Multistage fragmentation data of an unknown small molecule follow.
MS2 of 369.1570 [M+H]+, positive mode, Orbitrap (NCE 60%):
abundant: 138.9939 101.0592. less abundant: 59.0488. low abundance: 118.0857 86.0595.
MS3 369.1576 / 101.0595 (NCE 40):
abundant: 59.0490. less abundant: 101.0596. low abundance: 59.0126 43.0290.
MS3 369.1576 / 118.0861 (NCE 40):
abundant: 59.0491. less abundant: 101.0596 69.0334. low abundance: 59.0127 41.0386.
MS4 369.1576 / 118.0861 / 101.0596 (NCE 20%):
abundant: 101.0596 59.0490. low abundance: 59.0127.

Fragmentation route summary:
C18H26ClN2O4+, minus C13H17ClN2O2 gives C5H9O2+
C18H26ClN2O4+, minus C13H14ClNO2 gives C5H12NO2+, minus H3N gives C5H9O2+
FORMULA	C18H25ClN2O4
SMILES	COC(=O)CCCNC(=O)C(CC(C)C)NC(=O)c1ccc(Cl)cc1
